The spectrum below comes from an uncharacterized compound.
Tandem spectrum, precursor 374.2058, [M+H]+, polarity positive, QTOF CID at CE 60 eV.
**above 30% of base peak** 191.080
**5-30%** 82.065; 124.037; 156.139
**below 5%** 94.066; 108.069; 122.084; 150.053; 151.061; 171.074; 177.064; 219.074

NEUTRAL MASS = 373.1977
PRECURSOR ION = C18H27F3N3O2+
FRAGMENTS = 191.080 C8H10F3N2+; 156.139 C9H18NO+; 82.065 C5H8N+
FORMULA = C18H26F3N3O2
RDBE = 6
GROUPS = amide; piperidine; pyrazole; trifluoromethyl
NAME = 2-[3,5-dimethyl-1-(2,2,2-trifluoroethyl)-1H-pyrazol-4-yl]-1-[4-(oxolan-3-yl)piperidin-1-yl]ethan-1-one
SMILES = Cc1nn(CC(F)(F)F)c(C)c1CC(=O)N1CCC(C2CCOC2)CC1
